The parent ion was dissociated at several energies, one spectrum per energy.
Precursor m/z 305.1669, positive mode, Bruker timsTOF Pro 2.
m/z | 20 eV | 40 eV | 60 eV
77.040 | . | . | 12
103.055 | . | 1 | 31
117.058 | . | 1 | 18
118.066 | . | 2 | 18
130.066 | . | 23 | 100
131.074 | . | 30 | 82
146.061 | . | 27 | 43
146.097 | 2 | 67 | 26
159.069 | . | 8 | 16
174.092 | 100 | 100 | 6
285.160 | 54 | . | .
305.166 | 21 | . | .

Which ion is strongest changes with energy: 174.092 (C11H12NO+) at the low end, 130.066 (C6H9FNO+) at the high end.
1. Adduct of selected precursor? [M+H]+
2. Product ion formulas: 285.160 C17H21N2O2+; 174.092 C11H12NO+; 146.097 C7H13FNO+; 131.074 C6H10FNO+; 130.066 C6H9FNO+; 118.066 C8H8N+; 117.058 C5H8FNO+
3. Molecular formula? C17H21FN2O2
4. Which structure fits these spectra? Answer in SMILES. c1[nH]c2cccc(OCC)c2c1CC(=O)NCC1(CF)CC1
